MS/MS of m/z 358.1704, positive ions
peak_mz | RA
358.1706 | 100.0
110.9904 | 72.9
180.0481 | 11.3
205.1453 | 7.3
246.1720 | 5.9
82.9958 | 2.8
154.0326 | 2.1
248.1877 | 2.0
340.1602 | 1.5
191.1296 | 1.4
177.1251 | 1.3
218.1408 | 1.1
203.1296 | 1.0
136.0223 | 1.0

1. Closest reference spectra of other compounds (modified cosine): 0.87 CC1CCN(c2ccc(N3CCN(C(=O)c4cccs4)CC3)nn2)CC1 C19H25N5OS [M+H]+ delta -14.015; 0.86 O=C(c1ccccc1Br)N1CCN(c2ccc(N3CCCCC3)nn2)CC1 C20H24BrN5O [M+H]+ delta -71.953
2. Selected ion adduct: [M+H]+
3. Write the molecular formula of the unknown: C18H23N5OS
4. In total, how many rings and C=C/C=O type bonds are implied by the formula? 10
5. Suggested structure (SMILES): O=C(c1ccsc1)N1CCN(c2cc(N3CCCCC3)ncn2)CC1
6. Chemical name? 4-(piperidin-1-yl)-6-[4-(thiophene-3-carbonyl)piperazin-1-yl]pyrimidine
7. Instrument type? Bruker timsTOF Pro 2
8. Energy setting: 20/40/60 eV combined
9. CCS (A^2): 192.5
